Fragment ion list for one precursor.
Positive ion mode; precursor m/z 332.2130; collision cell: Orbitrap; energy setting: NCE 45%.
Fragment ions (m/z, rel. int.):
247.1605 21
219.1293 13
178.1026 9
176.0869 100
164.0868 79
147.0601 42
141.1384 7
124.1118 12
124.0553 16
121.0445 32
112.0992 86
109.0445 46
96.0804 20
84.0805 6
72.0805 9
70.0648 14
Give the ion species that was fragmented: [M+H]+
What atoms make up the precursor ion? C19H27FN3O+
Key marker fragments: 109.0445 = fluorobenzyl; 70.0648 = pyrrolinium (proline/pyrrolidine immonium)
Which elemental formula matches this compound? C19H26FN3O
Structure, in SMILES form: O=C(NC1CC1)C(c1ccc(F)cc1)N1CCC(N2CCCC2)C1
